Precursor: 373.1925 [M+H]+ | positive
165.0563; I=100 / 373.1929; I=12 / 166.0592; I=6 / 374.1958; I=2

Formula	C21H25FN2O3
Smiles	COc1ccc(C(=O)N2CCC(NCc3cccc(F)c3)CC2)c(OC)c1
Instrument	Bruker timsTOF Pro 2
Collision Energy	20 eV
Ccs	187.2
